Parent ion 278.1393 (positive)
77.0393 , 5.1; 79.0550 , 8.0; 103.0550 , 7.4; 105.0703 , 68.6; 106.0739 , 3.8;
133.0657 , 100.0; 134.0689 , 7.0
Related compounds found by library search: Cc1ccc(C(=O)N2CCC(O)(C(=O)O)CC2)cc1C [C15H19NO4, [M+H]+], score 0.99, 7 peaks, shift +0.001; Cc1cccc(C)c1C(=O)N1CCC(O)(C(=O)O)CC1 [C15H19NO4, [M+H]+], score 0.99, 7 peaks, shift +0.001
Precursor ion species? [M+H]+
Which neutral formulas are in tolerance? C15H19NO4 (+2.2 ppm), C16H15N5 (-2.6 ppm), C13H24FNS2 (-5.0 ppm), C10H20ClN5O2 (+5.3 ppm); 16 CHNOPSFCl formulas within 10 ppm
Elemental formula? C15H19NO4
Identify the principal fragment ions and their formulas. 133.0657 C9H9O+, 105.0703 C8H9+, 103.0550 C8H7+, 79.0550 C6H7+, 77.0393 C6H5+
Best-matching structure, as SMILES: Cc1ccc(C(=O)N2CCC(O)(C(=O)O)CC2)c(C)c1
What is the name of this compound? 1-(2,4-dimethylbenzoyl)-4-hydroxypiperidine-4-carboxylic acid
Instrument: Bruker timsTOF Pro 2
Energy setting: 40 eV
CCS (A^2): 163.7
